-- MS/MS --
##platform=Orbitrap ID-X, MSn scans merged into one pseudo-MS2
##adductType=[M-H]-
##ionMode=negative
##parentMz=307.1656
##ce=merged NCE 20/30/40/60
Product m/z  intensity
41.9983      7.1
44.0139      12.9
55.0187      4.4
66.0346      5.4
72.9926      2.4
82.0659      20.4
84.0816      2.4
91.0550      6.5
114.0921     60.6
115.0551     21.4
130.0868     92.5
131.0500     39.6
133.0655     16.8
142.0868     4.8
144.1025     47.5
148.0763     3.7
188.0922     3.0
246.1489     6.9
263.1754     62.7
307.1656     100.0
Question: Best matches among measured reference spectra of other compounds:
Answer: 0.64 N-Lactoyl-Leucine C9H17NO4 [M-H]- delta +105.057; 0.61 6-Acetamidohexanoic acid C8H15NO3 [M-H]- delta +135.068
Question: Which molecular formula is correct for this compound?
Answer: C16H24N2O4
Question: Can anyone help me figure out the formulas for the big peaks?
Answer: 263.1754 C15H23N2O2-, 144.1025 C7H14NO2-, 133.0655 C9H9O-, 131.0500 C9H7O-, 130.0868 C6H12NO2-, 115.0551 C9H7-, 114.0921 C6H12NO-, 82.0659 C5H8N-
Question: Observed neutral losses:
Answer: CO2 (carbon dioxide) to 263.1754
Question: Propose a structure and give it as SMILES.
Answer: CC(C)CC(NC(=O)C(O)C(N)Cc1ccccc1)C(=O)O
Question: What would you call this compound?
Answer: Bestatin
Question: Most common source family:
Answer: Streptomycetaceae
